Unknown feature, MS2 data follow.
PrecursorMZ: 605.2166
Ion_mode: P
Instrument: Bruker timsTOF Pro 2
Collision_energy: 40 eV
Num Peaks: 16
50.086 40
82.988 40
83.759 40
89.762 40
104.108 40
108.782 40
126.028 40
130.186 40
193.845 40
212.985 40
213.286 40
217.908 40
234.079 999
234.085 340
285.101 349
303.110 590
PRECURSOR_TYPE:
[2M+H]+
Candidate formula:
C11H18N4O4S
Give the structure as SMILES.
C(CCC(=O)O)S(=O)(=O)N1CCCC(n2ccnn2)C1
